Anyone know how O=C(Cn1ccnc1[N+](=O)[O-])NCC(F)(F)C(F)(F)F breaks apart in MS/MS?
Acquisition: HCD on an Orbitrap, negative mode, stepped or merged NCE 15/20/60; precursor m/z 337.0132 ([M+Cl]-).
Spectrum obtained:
m/z	intensity	assignment
44.9978	2
45.9930	95	NO2-
82.0169	7
96.0200	32	C3H2N3O-
106.0408	3	C5H4N3-
112.0150	56	C3H2N3O2-
186.0281	7
234.0289	11	C8H4F4N3O-
254.0349	20	C8H5F5N3O-
301.0353	100	C8H6F5N4O3-
